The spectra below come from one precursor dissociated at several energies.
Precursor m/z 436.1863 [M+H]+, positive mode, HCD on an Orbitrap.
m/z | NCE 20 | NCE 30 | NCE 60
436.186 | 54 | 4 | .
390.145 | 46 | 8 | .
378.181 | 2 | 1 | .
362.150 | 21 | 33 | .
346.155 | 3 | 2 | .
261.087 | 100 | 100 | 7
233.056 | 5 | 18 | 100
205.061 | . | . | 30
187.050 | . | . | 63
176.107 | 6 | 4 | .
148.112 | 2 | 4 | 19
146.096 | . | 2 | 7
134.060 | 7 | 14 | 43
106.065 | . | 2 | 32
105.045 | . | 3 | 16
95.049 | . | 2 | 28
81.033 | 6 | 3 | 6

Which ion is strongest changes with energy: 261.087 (C13H13N2O4+) at the low end, 233.056 (C11H9N2O4+) at the high end.
Note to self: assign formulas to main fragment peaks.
390.145 C22H20N3O4+; 362.150 C21H20N3O3+; 261.087 C13H13N2O4+; 233.056 C11H9N2O4+; 205.061 C10H9N2O3+; 187.050 C10H7N2O2+; 148.112 C10H14N+; 134.060 C8H8NO+
Q: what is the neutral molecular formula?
C24H25N3O5
SMILES:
c1ccc(-n2nc(C(=O)OCC)c(OCC(=O)Nc3ccc(C(C)C)cc3)cc2=O)cc1
